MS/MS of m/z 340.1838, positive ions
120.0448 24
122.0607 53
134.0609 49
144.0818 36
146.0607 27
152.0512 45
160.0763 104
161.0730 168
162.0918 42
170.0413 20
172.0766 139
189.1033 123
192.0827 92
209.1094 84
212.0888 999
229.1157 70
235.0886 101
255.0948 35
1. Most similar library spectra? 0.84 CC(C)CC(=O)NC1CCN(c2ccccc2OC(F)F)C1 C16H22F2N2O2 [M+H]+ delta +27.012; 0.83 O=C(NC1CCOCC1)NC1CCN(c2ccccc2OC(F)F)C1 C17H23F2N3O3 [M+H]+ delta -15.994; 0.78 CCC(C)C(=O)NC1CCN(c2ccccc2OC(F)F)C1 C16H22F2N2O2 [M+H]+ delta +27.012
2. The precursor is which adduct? [M+H]+
3. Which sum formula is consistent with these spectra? C17H23F2N3O2
4. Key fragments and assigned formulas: 255.0948 C12H13F2N2O2+, 235.0886 C12H12FN2O2+, 229.1157 C11H15F2N2O+, 212.0888 C11H12F2NO+, 162.0918 C10H12NO+
5. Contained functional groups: aniline nitrogen; urea; benzene ring; pyrrolidine
6. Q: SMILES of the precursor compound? CC1(NC(=O)NC2CCN(c3ccccc3OC(F)F)C2)CCC1
7. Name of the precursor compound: 1-{1-[2-(difluoromethoxy)phenyl]pyrrolidin-3-yl}-3-(1-methylcyclobutyl)urea
8. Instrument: Bruker timsTOF Pro 2
9. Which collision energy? 40 eV
10. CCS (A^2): 176.5
